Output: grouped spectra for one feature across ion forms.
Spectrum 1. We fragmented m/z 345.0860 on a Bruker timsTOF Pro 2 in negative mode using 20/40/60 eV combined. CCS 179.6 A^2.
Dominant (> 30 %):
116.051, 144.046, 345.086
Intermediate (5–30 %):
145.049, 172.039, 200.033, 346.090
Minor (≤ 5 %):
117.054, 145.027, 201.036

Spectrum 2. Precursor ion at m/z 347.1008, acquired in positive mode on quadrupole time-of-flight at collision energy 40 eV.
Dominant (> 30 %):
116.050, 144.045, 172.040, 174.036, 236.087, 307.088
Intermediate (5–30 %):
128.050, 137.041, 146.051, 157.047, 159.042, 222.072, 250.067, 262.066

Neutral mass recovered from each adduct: 346.0933 from 345.0860 as [M-H]-; 346.0935 from 347.1008 as [M+H]+.
1. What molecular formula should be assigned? C18H13F3N2O2
2. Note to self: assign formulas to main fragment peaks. from the [M+H]+ precursor, 307.088 C18H12FN2O2+; 172.040 C10H6NO2+; 159.042 C8H6F3+; 128.050 C9H6N+; 116.050 C8H6N+
3. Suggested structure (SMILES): C(F)(F)(F)c1cccc(CNC(=O)c2cc(=O)[nH]c3ccccc23)c1
